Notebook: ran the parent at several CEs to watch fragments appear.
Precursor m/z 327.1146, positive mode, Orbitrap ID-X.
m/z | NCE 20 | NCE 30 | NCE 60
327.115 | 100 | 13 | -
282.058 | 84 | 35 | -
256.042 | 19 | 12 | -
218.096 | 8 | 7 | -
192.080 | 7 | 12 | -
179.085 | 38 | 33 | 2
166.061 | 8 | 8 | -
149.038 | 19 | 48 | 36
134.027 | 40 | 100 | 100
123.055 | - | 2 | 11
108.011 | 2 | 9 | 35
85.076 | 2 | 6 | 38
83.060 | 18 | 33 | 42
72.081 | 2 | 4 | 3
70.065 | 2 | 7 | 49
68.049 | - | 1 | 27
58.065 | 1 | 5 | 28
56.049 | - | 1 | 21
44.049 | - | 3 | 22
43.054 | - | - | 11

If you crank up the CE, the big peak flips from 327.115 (C10H23N4O4S2+) to 134.027 (C4H8NO2S+).
1. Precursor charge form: [M+H]+
2. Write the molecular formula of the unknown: C10H22N4O4S2
3. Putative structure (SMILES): CN(C)S(=O)(=O)N1CCN(S(=O)(=O)N2CCCC2)CC1
